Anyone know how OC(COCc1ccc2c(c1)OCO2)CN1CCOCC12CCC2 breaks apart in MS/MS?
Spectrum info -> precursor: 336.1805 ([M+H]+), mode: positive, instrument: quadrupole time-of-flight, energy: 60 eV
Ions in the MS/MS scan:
1) {77.0387, 341}
2) {79.0543, 103}
3) {105.0338, 146}
4) {135.0447, 999}
CCS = 173.4
